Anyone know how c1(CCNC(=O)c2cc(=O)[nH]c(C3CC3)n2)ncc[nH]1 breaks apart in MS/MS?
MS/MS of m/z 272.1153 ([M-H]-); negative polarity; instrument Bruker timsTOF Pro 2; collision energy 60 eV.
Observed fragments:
+++ over 30%: 66.0339 [C4H4N-] | ++ 5 to 30%: 65.9986,109.0377,109.0408 [C5H5N2O-],110.0704 [C5H8N3-],135.0520,135.0543 [C7H7N2O-],190.0637
CCS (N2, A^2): 165.9
